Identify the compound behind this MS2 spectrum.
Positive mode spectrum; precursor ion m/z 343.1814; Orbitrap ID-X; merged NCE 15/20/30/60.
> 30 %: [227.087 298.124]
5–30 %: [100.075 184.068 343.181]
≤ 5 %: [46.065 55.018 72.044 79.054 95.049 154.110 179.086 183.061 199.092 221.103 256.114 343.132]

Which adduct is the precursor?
[M+H]+
Empirical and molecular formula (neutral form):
C20H23FN2O2
Write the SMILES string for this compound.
Cc1ccc(-c2ccc(C(=O)NCCC(=O)N(C)C)c(F)c2)cc1C
